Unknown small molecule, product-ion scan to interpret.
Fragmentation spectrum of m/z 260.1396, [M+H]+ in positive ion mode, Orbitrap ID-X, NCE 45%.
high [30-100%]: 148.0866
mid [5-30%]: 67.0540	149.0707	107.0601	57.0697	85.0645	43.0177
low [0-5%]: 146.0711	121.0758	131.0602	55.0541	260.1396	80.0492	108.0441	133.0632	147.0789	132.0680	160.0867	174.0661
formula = C14H17N3O2
smiles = Cc1[nH]nc2cc(NC(=O)C3CCOCC3)ccc12
